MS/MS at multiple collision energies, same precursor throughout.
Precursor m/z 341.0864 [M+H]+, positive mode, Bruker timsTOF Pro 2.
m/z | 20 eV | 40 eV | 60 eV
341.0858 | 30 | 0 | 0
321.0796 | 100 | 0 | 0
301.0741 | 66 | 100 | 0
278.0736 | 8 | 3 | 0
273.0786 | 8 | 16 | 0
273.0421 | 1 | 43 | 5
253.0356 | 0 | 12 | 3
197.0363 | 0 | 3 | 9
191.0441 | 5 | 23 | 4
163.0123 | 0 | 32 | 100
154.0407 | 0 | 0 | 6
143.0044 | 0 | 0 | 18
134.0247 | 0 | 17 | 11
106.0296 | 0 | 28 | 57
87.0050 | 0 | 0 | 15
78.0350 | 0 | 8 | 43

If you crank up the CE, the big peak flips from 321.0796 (C14H11F2N4O3+) to 163.0123 (C5H2F3N2O+).
formula: C14H11F3N4O3
smiles: CCn1cc(C(=O)Nc2ccc3oc(=O)[nH]c3c2)c(C(F)(F)F)n1
